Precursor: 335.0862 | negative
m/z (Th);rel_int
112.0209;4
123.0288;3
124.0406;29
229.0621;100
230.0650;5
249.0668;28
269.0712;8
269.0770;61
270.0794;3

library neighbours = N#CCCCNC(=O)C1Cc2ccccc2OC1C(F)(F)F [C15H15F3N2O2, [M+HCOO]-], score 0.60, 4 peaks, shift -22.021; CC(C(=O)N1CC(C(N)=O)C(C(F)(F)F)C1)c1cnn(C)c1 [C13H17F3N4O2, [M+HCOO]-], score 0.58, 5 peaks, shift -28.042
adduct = [M+HCOO]-
neutral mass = 290.0878
formula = C12H13F3N2O3
fragments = 249.0668 C12H10FN2O3-, 229.0621 C12H9N2O3-, 124.0406 C6H6NO2-, 112.0209 C5H3FNO-
name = (3S,4S)-1-(5-methylfuran-3-carbonyl)-4-(trifluoromethyl)pyrrolidine-3-carboxamide
smiles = C(=O)(c1coc(C)c1)N1CC(C(N)=O)C(C(F)(F)F)C1
instrument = Bruker timsTOF Pro 2
collision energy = 20 eV
ccs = 168.3
